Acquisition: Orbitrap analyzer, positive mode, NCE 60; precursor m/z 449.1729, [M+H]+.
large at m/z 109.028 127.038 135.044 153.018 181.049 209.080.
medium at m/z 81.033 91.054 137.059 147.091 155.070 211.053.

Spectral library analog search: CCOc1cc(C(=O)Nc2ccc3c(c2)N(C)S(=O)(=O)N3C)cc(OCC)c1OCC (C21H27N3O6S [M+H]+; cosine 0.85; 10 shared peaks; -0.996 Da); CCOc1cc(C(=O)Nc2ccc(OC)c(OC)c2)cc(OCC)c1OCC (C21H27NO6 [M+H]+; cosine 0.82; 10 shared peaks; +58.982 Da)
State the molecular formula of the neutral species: C22H28N2O6S
Product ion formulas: 211.053 C9H11N2O2S+; 209.080 C11H13O4+; 147.091 C9H11N2+
Molecular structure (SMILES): CCOc1cc(C(=O)Nc2ccc(N3CCCS3(=O)=O)cc2)cc(OCC)c1OCC
